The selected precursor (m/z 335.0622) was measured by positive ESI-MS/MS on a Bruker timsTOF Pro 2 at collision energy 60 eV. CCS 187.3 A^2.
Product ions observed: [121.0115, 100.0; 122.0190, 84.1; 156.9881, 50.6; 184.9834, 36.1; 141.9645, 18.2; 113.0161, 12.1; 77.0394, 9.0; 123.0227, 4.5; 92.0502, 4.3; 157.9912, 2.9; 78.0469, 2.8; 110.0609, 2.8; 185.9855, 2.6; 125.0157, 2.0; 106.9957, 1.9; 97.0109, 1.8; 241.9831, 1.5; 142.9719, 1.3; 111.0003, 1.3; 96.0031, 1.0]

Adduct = [M+H]+
Formula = C16H15ClN2O2S
Smiles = CSc1ccc(Cl)c(C(=O)Nc2cccc(NC(C)=O)c2)c1
